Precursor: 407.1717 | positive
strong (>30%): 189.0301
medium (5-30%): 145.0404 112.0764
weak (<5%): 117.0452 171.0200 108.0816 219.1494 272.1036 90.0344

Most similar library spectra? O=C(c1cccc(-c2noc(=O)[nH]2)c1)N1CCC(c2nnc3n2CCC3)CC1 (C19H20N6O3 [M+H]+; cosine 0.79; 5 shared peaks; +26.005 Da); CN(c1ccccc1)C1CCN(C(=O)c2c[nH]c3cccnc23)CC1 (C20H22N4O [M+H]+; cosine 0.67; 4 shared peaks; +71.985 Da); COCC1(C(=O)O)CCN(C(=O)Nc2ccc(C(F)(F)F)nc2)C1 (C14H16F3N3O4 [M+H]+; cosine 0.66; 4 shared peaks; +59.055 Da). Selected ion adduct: [M+H]+. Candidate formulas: C22H22N4O4 (+0.8 ppm), C14H32ClFN4O2S2 (+1.2 ppm), C14H27ClN8O2S (-5.4 ppm), C19H32ClFN2S2 (-8.7 ppm); 145 CHNOPSFCl formulas within 10 ppm. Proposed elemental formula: C22H22N4O4. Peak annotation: 189.0301 C9H5N2O3+, 145.0404 C8H5N2O+, 112.0764 C6H10NO+. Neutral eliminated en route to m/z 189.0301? C13H18N2O. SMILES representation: N(C)(C(=O)C1CCN(C(=O)c2ccc3[nH]nc(C(=O)O)c3c2)CC1)c1ccccc1. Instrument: Bruker timsTOF Pro 2. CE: 40 eV. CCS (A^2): 199.6.
